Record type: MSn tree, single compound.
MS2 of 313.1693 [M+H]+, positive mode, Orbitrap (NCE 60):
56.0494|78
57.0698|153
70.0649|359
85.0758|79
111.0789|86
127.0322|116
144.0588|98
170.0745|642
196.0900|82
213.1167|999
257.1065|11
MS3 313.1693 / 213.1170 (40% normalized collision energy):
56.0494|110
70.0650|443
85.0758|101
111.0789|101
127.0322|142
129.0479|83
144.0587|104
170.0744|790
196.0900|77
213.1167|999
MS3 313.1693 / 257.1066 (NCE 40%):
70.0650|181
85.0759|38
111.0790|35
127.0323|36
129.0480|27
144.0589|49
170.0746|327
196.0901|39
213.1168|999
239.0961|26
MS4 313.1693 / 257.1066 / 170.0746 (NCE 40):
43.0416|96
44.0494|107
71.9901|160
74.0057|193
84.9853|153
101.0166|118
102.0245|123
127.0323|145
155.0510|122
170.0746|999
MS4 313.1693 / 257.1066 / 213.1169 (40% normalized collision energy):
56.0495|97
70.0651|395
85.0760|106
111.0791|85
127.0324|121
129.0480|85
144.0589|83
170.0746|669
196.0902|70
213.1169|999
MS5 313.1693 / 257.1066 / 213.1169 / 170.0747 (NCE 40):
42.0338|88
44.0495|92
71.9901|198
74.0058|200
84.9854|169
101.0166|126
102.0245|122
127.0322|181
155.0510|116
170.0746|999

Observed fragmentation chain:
C14H25N4O2S+, minus C5H8O2 gives C9H17N4S+
C14H25N4O2S+, minus C4H8 gives C10H17N4O2S+, minus C3H5NO2 gives C7H12N3S+
C14H25N4O2S+, minus C4H8 gives C10H17N4O2S+, minus CO2 gives C9H17N4S+, minus C2H5N gives C7H12N3S+
formula	C14H24N4O2S
smiles	CC(C)c1nnc(N2CCN(C(=O)OC(C)(C)C)CC2)s1
